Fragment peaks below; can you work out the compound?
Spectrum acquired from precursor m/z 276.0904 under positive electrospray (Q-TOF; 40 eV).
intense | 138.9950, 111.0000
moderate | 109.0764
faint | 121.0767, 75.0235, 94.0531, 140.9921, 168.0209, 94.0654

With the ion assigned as [M+H]+, the free molecule has mass 276.0904 - 1.0073 = 275.0831.
We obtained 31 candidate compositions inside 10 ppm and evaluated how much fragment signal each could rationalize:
C11H15ClFN3O2 -2.0 ppm, 100%
C14H14ClN3O +2.1 ppm, 99%
C9H14FN5O2S -7.6 ppm, 100%
C7H11ClFN9 +7.7 ppm, 100%
Same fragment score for C14H14ClN3O and C7H11ClFN9; reported formula C14H14ClN3O (error +2.1 ppm, RDBE 9).
Fragment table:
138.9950 C7H4ClO+, loss of C7H11N3
111.0000 C6H4Cl+, loss of C8H11N3O
109.0764 C6H9N2+, loss of C8H6ClNO
Fragment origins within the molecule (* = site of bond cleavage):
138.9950 *C(=O)c1cccc(Cl)c1
111.0000 *c1cccc(Cl)c1
Annotation: Cn1cnc2c1CCN(C(=O)c1cccc(Cl)c1)C2, C14H14ClN3O
